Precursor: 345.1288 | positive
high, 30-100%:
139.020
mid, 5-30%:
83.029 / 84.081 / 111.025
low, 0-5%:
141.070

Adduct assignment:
[M+H]+
Formula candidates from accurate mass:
C23H17FO2 (+0.8 ppm), C15H21FN2O4S (+2.7 ppm), C16H14F2N6O (+5.3 ppm), C13H29O4PS2 (-8.6 ppm); 83 CHNOPSFCl formulas within 10 ppm
Predicted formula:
C15H21FN2O4S
Assign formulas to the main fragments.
139.020 C7H4FO2+, 111.025 C6H4FO+, 83.029 C5H4F+
Structurally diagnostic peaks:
84.081 = tetrahydropyridinium (piperidine type)
Any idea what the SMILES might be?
CCS(=O)(=O)N(C)C1CCN(C(=O)c2ccc(O)cc2F)CC1
Instrument:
Bruker timsTOF Pro 2
Which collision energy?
60 eV
Collision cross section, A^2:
176.3
